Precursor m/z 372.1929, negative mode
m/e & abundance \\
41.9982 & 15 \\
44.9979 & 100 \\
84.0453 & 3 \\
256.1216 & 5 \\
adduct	[M+HCOO]-
formula	C19H25N3O2
precursor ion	C20H26N3O4-
diagnostic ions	41.9982 = cyanate
smiles	CCc1onc(C)c1NC(=O)NCC1CCc2ccccc2CC1
instrument	Orbitrap ID-X
collision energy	NCE 60%
